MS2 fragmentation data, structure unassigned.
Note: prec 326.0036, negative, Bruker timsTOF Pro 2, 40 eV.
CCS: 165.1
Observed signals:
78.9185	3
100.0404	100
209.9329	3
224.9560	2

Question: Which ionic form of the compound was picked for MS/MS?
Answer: [M-H]-
Question: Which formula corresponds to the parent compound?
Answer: C13H14BrNO4
Question: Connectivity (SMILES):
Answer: COc1ccc(Br)c(CC(=O)NC2(C(=O)O)CC2)c1
